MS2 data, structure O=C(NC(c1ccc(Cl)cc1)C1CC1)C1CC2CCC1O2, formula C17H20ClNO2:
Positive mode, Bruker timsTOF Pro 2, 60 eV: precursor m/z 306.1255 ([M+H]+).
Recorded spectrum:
<mz_array>77.039 79.055 81.034 81.070 89.039 99.000 102.047 115.055 125.016 127.055 128.063 129.071 130.078 137.016 165.047</mz_array>
<intensity_array>0.215 0.194 0.098 0.043 0.091 0.049 0.032 0.612 0.941 0.172 0.422 1.000 0.795 0.027 0.023</intensity_array>
CCS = 174.2
